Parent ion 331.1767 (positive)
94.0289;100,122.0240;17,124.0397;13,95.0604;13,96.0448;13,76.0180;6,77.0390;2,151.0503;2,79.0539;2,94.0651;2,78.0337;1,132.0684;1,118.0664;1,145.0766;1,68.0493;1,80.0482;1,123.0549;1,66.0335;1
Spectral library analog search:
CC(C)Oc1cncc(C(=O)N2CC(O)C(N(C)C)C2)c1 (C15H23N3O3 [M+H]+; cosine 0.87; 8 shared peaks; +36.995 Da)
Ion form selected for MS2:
[M+H]+
Neutral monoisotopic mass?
330.1692
Candidate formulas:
C17H22N4O3 (+0.7 ppm), C17H30O2S2 (+2.1 ppm), C14H29ClF2N2S (-4.2 ppm), C10H19FN10O2 (+5.4 ppm), C17H27FO3S (+8.9 ppm); 40 CHNOPSFCl formulas within 10 ppm
Assigned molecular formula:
C17H22N4O3
Peak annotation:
124.0397 C6H6NO2+, 122.0240 C6H4NO2+, 94.0289 C5H4NO+
Groups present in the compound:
amide, pyridine, pyrrolidine, pyrazole
Common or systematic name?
5-[(3S,4R)-3-(ethoxymethyl)-4-(1-methyl-1H-pyrazol-4-yl)pyrrolidine-1-carbonyl]pyridin-3-ol
Please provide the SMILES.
CCOCC1CN(C(=O)c2cncc(O)c2)CC1c1cnn(C)c1
Instrument:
Bruker timsTOF Pro 2
Energy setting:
60 eV
Collision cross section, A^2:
180.6
